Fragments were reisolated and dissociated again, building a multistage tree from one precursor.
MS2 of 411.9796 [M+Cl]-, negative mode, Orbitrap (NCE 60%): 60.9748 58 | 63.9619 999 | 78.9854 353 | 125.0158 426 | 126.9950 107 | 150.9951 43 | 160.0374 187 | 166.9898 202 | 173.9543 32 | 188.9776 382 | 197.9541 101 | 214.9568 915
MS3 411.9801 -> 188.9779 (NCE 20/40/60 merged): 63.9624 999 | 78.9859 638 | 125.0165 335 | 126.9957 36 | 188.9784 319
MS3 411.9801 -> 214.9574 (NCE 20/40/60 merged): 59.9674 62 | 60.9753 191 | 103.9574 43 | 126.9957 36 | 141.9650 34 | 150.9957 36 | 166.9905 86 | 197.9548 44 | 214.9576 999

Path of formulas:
C15H11Cl2F3NO3S- -(C8H5ClF3NO)-> C7H6ClO2S-
C15H11Cl2F3NO3S- -(C7H7ClF3N)-> C8H4ClO3S-
1. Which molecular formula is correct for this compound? C15H11ClF3NO3S
2. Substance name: 2-(4-chlorobenzenesulfonyl)-N-[4-(trifluoromethyl)phenyl]acetamide
3. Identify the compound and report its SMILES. O=C(CS(=O)(=O)c1ccc(Cl)cc1)Nc1ccc(C(F)(F)F)cc1
